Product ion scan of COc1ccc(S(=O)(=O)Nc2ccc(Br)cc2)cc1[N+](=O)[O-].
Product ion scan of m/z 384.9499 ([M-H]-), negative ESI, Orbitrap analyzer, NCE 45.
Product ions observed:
78.918:26 114.034:2 137.011:2 142.029:2 153.006:3 169.960:3 196.040:5 226.038:100 247.971:4 273.987:3 275.966:18 304.956:3 305.964:25 309.954:2 337.949:3 384.949:2
